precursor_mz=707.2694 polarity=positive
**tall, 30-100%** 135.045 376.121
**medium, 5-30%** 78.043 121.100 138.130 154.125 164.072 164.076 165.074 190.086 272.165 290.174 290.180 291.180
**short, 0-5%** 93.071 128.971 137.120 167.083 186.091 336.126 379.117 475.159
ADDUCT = [2M+H]+
NEUTRAL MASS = 353.1297
FORMULA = C17H23NO5S
FRAGMENTS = 164.076 C6H14NO2S+; 154.125 C9H16NO+; 138.130 C9H16N+; 135.045 C8H7O2+; 121.100 C9H13+
SMILES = O=C(O)c1cccc(CS(=O)(=O)NCC2CCC3(CCCC3)O2)c1
INSTRUMENT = Bruker timsTOF Pro 2
COLLISION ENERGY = 60 eV
CCS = 246.7
